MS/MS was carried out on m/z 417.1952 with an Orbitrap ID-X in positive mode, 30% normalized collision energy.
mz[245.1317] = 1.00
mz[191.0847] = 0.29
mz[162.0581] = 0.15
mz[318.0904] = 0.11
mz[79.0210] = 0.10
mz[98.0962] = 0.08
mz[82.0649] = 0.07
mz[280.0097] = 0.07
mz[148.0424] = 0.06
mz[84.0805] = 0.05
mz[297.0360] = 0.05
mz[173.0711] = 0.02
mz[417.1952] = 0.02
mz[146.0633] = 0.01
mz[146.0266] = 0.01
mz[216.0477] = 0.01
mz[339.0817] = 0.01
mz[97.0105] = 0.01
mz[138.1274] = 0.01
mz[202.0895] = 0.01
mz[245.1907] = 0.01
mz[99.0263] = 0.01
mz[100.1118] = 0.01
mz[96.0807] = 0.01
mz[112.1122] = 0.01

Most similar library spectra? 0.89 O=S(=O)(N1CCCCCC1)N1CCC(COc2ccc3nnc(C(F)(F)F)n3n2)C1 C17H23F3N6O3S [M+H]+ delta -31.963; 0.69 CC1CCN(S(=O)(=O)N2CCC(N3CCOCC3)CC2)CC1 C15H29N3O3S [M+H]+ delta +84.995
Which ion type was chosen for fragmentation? [M+H]+
Which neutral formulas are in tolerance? C19H30F2N4S2 (-0.2 ppm), C21H28N4O3S (-0.7 ppm), C14H34ClN6O2PS (-2.6 ppm), C12H28N6O10 (+3.0 ppm), C18H26F6N2O2 (-4.6 ppm); 60 CHNOPSFCl formulas within 5 ppm
Neutral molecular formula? C21H28N4O3S
Main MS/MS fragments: 245.1317 C11H21N2O2S+; 191.0847 C7H15N2O2S+; 162.0581 C6H12NO2S+
Enter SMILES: O=S(=O)(N1CCCCCC1)N1CCC(COc2ccc(-c3ccccc3)nn2)C1
Proper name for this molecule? 1-[(3-{[(6-phenylpyridazin-3-yl)oxy]methyl}pyrrolidin-1-yl)sulfonyl]azepane
